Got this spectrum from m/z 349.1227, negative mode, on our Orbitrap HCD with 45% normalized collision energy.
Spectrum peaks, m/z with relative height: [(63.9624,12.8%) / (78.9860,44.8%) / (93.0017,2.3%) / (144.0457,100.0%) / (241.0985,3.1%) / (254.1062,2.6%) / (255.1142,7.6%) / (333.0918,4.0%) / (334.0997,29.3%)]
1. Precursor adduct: [M-H]-
2. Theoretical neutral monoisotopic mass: 350.1300
3. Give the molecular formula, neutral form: C17H22N2O4S
4. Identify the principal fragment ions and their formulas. 334.0997 C16H18N2O4S-, 255.1142 C15H15N2O2-, 144.0457 C9H6NO-, 78.9860 CH3O2S-, 63.9624 O2S-
5. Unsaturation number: 8
6. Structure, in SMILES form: COc1ccc2[nH]cc(CC(=O)N3CCC(CS(C)(=O)=O)C3)c2c1
